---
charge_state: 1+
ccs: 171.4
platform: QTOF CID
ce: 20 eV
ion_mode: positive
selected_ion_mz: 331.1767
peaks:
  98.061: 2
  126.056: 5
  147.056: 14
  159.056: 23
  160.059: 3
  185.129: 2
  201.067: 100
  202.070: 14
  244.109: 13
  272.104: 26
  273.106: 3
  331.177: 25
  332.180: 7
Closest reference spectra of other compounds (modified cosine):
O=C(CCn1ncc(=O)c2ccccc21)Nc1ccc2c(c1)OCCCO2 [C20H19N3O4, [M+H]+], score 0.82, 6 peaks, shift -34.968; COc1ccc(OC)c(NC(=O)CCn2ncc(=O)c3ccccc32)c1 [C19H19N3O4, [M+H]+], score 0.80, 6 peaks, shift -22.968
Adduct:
[M+H]+
Neutral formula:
C17H22N4O3
Which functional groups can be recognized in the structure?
amide, benzene ring
Top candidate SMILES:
CCCNC(=O)C(C)NC(=O)CCn1ncc(=O)c2ccccc21
